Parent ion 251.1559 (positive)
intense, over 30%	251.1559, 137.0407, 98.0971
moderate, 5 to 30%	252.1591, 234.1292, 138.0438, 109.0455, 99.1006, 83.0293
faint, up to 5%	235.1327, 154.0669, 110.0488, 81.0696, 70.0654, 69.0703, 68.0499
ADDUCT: [M+H]+
CANDIDATE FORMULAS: C14H19FN2O (+1.9 ppm), C11H20F2N2O2 (-2.6 ppm), C12H24FO2P (-4.7 ppm), C17H18N2 (+6.5 ppm); 9 CHNOPSFCl formulas within 10 ppm
FORMULA: C14H19FN2O
NEUTRAL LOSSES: H3N (ammonia) to 234.1292
DIAGNOSTIC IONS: 109.0455 = fluorobenzyl
GROUPS: amide, secondary amine, benzene ring, piperidine, aryl fluoride
SMILES: Cc1ccc(F)c(C(=O)NC2CNCCC2C)c1
INSTRUMENT: Bruker timsTOF Pro 2
COLLISION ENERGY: 20/40/60 eV combined
CCS: 158.5
